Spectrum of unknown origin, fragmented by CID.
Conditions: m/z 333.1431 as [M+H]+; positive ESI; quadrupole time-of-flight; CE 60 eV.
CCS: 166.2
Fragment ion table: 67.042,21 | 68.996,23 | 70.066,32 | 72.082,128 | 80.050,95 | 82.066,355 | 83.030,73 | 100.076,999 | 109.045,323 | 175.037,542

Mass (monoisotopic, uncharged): 332.1348. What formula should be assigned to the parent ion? C15H20F3N2O3+. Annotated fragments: 175.037 C8H6F3O+; 100.076 C5H10NO+; 82.066 C5H8N+. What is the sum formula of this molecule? C15H19F3N2O3. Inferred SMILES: CC1OCCNC1C(=O)N(C)Cc1cccc(OC(F)(F)F)c1. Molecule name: (2R,3S)-N,2-dimethyl-N-{[3-(trifluoromethoxy)phenyl]methyl}morpholine-3-carboxamide.
